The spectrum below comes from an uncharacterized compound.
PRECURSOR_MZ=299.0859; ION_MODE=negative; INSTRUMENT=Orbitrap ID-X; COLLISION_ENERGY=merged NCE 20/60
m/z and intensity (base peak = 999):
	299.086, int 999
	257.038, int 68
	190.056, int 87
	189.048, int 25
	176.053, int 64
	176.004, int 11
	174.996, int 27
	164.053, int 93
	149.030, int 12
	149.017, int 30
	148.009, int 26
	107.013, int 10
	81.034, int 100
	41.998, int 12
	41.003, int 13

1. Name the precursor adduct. [M-H]-
2. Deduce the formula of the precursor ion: C16H15N2O2S-
3. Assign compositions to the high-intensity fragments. 257.038 C13H9N2O2S-, 190.056 C10H10N2S-, 176.053 C10H10NS-, 164.053 C9H10NS-, 81.034 C5H5O-
4. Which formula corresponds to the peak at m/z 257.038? C13H9N2O2S-
5. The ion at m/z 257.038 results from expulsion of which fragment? C3H6
6. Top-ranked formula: C16H16N2O2S
7. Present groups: amide; nitrile; furan; thiophene
8. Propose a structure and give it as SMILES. Cc1ccc(C(=O)Nc2sc3c(c2C#N)CCC(C)C3)o1
